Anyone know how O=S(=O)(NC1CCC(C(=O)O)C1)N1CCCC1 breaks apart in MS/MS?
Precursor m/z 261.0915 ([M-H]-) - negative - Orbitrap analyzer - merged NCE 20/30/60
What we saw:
+++, 30-100%: 110.061	190.018
++, 5-30%: 79.957	82.029	261.091
+, 0-5%: 41.998	63.962	80.965	161.987
